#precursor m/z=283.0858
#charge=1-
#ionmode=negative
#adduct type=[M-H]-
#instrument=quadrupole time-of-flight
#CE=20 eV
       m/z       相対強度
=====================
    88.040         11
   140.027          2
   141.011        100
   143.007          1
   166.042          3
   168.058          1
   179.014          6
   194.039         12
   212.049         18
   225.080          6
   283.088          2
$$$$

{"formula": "C13H17ClN2O3", "smiles": "CNC(=O)C(C)NC(=O)COc1ccc(Cl)cc1C"}
